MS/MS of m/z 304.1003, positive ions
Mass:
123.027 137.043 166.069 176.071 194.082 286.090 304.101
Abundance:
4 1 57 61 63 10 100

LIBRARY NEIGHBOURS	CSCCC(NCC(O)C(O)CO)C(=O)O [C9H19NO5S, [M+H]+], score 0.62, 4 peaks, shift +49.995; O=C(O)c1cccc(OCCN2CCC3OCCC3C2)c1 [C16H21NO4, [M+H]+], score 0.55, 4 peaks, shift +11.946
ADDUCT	[M+H]+
NEUTRAL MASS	303.0929
FORMULA	C16H17NO3S
PRECURSOR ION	C16H18NO3S+
FRAGMENTS	194.082 C10H12NO3+, 176.071 C10H10NO2+, 166.069 C9H12NS+
SMILES	O=C(O)c1ccccc1OCCN1CCc2sccc2C1
INSTRUMENT	Bruker timsTOF Pro 2
COLLISION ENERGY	20 eV
CCS	166.3
